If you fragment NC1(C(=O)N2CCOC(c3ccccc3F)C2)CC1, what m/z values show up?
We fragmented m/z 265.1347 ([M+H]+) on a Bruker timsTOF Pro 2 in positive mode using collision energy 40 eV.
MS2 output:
84.0444,93 [C4H6NO+]
91.0542,24 [C7H7+]
103.0539,49 [C8H7+]
109.0451,100 [C7H6F+]
118.0657,43
123.0607,54 [C8H8F+]
127.0551,23 [C7H8FO+]
135.0609,24 [C9H8F+]
136.0563,34 [C8H7FN+]
137.0636,45 [C8H8FN+]
138.0721,62 [C8H9FN+]
146.0534,19 [C10H7F+]
147.0605,42 [C10H8F+]
148.0571,20 [C9H7FN+]
164.0873,61 [C10H11FN+]
182.0986,80 [C10H13FNO+]
